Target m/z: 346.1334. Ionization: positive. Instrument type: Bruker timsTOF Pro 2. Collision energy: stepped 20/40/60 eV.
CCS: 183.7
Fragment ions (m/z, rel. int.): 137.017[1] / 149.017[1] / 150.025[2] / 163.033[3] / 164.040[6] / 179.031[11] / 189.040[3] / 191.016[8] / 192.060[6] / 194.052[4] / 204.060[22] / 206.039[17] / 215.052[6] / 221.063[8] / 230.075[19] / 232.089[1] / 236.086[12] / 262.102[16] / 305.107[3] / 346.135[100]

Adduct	[M+H]+
Neutral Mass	345.1259
Precursor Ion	C16H20N5O2S+
Fragments	230.075 C12H12N3S+; 206.039 C9H8N3OS+; 204.060 C10H10N3S+
Formula	C16H19N5O2S
Rdbe	10
Groups	methoxy, aniline nitrogen, pyrrolidine, thiophene, pyrimidine
Smiles	CCc1cc2c(N3CC(OC)CC3c3nnc(C)o3)ncnc2s1
